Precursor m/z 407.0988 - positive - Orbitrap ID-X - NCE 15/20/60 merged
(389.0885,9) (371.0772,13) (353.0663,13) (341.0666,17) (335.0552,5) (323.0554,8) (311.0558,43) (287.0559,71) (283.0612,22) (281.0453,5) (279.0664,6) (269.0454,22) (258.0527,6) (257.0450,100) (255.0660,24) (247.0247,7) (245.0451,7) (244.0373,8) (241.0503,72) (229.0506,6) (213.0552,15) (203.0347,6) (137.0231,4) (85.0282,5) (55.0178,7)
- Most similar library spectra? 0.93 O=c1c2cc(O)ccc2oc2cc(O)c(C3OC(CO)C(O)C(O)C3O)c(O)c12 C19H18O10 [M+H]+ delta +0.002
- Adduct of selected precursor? [M+H]+
- what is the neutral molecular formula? C19H18O10
- What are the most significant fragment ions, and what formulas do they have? 341.0666 C18H13O7+; 311.0558 C17H11O6+; 287.0559 C15H11O6+; 283.0612 C16H11O5+; 269.0454 C15H9O5+; 257.0450 C14H9O5+; 255.0660 C15H11O4+; 241.0503 C14H9O4+
- Likely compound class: 1-benzopyrans
- Top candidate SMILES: O=c1c2cc(O)ccc2oc2c(C3OC(CO)C(O)C(O)C3O)c(O)cc(O)c12
- Substance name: Lancerin
- Literature-reported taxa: Polygala tenuifolia, Polygala caudata, Tripterospermum lanceolatum, Polygala sibirica
